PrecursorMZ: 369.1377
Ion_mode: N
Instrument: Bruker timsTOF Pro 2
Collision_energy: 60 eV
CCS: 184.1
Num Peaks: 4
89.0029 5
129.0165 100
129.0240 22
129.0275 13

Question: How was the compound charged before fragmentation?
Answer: [M+HCOO]-
Question: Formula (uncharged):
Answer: C15H18F2N4O2
Question: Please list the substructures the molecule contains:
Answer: urea; benzene ring; pyrazole; aryl fluoride
Question: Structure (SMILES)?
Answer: c1(OCCNC(=O)N(C)Cc2cnn(C)c2)ccc(F)c(F)c1
Question: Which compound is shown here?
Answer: 1-[2-(3,4-difluorophenoxy)ethyl]-3-methyl-3-[(1-methyl-1H-pyrazol-4-yl)methyl]urea
